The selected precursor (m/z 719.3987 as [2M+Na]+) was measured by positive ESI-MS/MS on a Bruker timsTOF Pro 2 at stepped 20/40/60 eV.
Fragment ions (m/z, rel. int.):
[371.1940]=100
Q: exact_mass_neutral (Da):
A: 348.2049
Q: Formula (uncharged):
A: C19H28N2O4
